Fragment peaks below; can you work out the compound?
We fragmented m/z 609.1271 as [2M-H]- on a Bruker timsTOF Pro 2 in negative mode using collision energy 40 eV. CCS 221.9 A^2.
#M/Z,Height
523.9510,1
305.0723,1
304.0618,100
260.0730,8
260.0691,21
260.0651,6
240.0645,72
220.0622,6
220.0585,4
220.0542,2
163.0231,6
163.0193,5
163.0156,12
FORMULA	C13H11F4NO3
SMILES	O=C(O)C1CCCN1C(=O)c1cc(F)cc(C(F)(F)F)c1
NAME	1-[3-fluoro-5-(trifluoromethyl)benzoyl]pyrrolidine-2-carboxylic acid
